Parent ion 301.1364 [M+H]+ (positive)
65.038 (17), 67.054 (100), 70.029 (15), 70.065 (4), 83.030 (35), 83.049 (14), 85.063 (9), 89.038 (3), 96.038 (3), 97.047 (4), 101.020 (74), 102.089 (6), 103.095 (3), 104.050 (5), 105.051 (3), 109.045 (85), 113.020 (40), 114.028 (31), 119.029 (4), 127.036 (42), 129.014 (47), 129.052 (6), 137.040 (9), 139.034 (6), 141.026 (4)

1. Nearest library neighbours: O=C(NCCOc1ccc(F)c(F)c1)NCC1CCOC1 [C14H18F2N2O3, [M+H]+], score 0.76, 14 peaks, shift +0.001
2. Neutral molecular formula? C14H18F2N2O3
3. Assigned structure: O=C(NCCOc1ccc(F)cc1F)NCC1CCOC1
4. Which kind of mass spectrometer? Bruker timsTOF Pro 2
5. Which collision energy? 60 eV
6. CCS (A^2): 165.9
